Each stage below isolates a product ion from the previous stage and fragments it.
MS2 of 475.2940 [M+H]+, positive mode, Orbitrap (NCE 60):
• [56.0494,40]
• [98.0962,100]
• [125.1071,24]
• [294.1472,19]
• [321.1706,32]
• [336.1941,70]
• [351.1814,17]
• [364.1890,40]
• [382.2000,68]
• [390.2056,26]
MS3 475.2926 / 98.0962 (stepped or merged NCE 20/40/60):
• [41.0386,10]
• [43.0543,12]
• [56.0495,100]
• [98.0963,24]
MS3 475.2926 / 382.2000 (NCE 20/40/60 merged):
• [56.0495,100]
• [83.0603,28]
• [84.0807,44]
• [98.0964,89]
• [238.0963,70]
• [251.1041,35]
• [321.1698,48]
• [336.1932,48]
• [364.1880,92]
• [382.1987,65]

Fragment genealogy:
C26H35N8O+, minus C20H23N7O gives C6H12N+
Question: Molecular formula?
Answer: C26H34N8O
Question: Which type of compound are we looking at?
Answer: Diazinanes / Piperazines
Question: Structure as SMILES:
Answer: C1CN(C(C)C)CCN1c1ccc(Nc2ncc3cc4n(c3n2)C2(CCCCC2)CNC4=O)nc1
Question: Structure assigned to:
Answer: Lerociclib
